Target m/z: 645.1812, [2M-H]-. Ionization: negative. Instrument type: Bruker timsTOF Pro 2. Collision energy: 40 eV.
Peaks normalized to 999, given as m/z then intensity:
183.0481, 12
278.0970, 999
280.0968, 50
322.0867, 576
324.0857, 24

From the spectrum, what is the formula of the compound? C14H17N3O4S
Fragment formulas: 322.0867 C14H16N3O4S-, 278.0970 C13H16N3O2S-
Rings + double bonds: 8
Structural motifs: carboxylic acid, sulfonamide, benzene ring, pyrazole
Candidate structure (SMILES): CC(C)c1cccc(S(=O)(=O)Nc2cnn(C)c2C(=O)O)c1
